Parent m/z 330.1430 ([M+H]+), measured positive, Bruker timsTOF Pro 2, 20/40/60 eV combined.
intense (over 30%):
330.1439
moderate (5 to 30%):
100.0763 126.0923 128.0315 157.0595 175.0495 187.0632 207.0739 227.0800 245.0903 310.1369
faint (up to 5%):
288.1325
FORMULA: C15H18F3N3O2
SMILES: CC(=O)N1CCOC2CCN(c3ncccc3C(F)(F)F)CC21
NAME: 1-{6-[3-(trifluoromethyl)pyridin-2-yl]-octahydro-2H-pyrido[4,3-b][1,4]oxazin-4-yl}ethan-1-one
